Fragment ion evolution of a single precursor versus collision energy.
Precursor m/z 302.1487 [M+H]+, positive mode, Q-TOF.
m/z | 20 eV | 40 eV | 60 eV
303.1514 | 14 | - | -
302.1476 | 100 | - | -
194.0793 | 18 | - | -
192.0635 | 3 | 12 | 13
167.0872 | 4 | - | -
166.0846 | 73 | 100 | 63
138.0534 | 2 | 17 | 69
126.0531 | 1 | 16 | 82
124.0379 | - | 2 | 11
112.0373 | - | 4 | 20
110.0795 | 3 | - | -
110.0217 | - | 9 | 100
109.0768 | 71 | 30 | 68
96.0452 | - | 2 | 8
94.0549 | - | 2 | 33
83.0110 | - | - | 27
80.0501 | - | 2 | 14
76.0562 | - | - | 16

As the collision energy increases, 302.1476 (C14H19F3N3O+) gives way to 110.0217 (C3H3F3N+) as the dominant ion.
What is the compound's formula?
C14H18F3N3O
What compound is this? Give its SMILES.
CN(C(=O)C1CCCN(CC(F)(F)F)C1)c1cccnc1
